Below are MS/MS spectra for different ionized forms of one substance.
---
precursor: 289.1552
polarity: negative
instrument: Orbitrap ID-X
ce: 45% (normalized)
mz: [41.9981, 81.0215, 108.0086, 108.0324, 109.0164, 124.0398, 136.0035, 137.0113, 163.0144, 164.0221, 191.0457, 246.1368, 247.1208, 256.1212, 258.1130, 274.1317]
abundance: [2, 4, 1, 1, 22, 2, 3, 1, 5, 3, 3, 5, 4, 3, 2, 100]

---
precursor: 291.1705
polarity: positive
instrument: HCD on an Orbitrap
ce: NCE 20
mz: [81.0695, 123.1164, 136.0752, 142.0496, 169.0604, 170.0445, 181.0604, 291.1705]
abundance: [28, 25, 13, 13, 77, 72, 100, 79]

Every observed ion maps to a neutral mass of 290.1625 from 289.1552 as [M-H]-, 290.1632 from 291.1705 as [M+H]+.
FORMULA: C16H22N2O3
FRAGMENTS: from the [M+H]+ precursor, 181.0604 C8H9N2O3+, 169.0604 C7H9N2O3+, 136.0752 C8H10NO+, 123.1164 C9H15+, 81.0695 C6H9+
SMILES: COc1c[nH]c(C(=O)NC2CC2C2CCCCC2)cc1=O
